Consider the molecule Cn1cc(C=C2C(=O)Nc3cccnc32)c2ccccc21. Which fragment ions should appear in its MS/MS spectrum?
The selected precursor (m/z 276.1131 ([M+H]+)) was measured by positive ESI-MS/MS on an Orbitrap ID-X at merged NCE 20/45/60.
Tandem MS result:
104.049 4 C7H6N+
117.057 2 C8H7N+
119.060 6 C7H7N2+
130.065 56 C9H8N+
131.060 5
143.073 7 C10H9N+
147.055 86 C8H7N2O+
217.077 3 C15H9N2+
233.096 5
260.083 12 C16H10N3O+
261.090 3 C16H11N3O+
276.113 100 C17H14N3O+
